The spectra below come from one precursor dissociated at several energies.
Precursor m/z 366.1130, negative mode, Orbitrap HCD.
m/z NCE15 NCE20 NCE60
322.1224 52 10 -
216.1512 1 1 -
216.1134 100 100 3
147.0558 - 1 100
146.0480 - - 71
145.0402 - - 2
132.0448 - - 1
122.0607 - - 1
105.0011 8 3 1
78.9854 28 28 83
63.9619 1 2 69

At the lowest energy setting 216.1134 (C12H14N3O-) is the base peak; at the highest, 147.0558 (C8H7N2O-) is.
Which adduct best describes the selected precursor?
[M-H]-
Annotated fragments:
322.1224 C15H20N3O3S-, 216.1134 C12H14N3O-, 147.0558 C8H7N2O-, 146.0480 C8H6N2O-, 78.9854 CH3O2S-, 63.9619 O2S-
Which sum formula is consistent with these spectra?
C16H21N3O5S
Structure, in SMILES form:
Cc1ccc2oc(N3CCN(CCS(=O)(=O)CC(=O)O)CC3)nc2c1
